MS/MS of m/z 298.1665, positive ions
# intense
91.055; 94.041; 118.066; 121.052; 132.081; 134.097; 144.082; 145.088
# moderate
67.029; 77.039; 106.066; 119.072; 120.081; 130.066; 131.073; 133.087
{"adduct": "[M+H]+", "candidate_formulas": "C16H19N5O (+0.9 ppm), C16H27NS2 (+2.5 ppm), C13H25F2NO2S (+6.1 ppm), C10H21F2N5O3 (-6.8 ppm); 19 CHNOPSFCl formulas within 10 ppm", "formula": "C16H19N5O", "diagnostic_ions": "91.055 = benzyl/tropylium; 77.039 = phenyl", "groups": "amide, aniline nitrogen, benzene ring", "smiles": "CC1CN(C)c2ccccc2CN1C(=O)c1nccnc1N", "instrument": "Bruker timsTOF Pro 2", "collision_energy": "60 eV", "ccs": "170.8"}
